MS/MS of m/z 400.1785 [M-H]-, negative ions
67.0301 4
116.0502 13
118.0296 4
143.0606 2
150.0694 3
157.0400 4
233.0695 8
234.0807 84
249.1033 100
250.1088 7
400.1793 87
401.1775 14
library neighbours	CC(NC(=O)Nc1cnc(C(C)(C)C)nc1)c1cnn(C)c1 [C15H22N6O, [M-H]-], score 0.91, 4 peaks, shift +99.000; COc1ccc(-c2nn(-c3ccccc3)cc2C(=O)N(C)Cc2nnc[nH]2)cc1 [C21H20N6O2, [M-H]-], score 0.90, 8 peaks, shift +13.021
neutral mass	401.1852
formula	C23H23N5O2
fragments	249.1033 C16H13N2O-, 233.0695 C15H9N2O-, 67.0301 C3H3N2-
rdbe	15
smiles	COc1ccc(-c2nn(-c3ccccc3)cc2C(=O)NCCCn2ccnc2)cc1
instrument	Bruker timsTOF Pro 2
collision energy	stepped 20/40/60 eV
ccs	209.2
